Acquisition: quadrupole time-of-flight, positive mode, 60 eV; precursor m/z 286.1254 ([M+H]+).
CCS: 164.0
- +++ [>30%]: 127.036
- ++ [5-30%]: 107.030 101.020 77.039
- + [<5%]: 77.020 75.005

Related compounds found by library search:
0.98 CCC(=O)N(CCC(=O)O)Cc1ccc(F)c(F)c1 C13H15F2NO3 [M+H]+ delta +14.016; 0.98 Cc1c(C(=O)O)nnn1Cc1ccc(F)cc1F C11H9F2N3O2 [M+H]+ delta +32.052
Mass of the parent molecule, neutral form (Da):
285.1176
Formula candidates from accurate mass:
C14H17F2NO3 (+1.7 ppm), C11H18F3NO4 (-2.3 ppm), C8H19N3O8 (+3.2 ppm); 24 CHNOPSFCl formulas within 10 ppm
Assigned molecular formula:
C14H17F2NO3
Structure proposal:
COC(=O)C1CN(Cc2cccc(F)c2F)CC(C)O1
Which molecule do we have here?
methyl (6R)-4-[(2,3-difluorophenyl)methyl]-6-methylmorpholine-2-carboxylate
